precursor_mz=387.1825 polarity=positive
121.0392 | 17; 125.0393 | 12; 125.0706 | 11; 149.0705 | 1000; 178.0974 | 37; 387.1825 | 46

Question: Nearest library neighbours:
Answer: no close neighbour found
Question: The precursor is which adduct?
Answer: [M+H]+
Question: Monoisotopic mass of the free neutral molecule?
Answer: 386.1754
Question: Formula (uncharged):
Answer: C20H23FN4O3
Question: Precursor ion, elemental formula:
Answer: C20H24FN4O3+
Question: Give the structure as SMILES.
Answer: O=C(COc1ccccc1F)N1CCN(C(=O)c2cnn3c2CCCC3)CC1
Question: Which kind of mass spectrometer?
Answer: Orbitrap ID-X
Question: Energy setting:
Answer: merged NCE 20/30/60
